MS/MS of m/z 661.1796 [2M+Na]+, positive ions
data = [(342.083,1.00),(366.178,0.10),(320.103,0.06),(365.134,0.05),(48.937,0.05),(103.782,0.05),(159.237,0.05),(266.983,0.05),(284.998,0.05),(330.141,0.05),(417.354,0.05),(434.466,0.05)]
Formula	C18H13N3O3
Instrument	Bruker timsTOF Pro 2
Collision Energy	40 eV
Ccs	261.2
